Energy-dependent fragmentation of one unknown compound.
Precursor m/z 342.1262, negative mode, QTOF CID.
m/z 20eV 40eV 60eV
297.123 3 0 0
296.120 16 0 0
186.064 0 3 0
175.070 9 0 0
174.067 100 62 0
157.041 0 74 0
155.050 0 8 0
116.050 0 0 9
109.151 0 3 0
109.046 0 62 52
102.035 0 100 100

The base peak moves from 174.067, C9H8N3O-, at the lowest energy to 102.035, C7H4N-, at the highest.
Which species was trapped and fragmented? [M+HCOO]-
Fragment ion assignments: 296.120 C17H15FN3O-, 174.067 C9H8N3O-, 157.041 C9H5N2O-, 109.046 C7H6F-, 102.035 C7H4N-
Neutral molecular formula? C17H16FN3O
What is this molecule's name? 1-[(4-cyanophenyl)methyl]-3-[2-(3-fluorophenyl)ethyl]urea
Structure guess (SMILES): N#Cc1ccc(CNC(=O)NCCc2cccc(F)c2)cc1
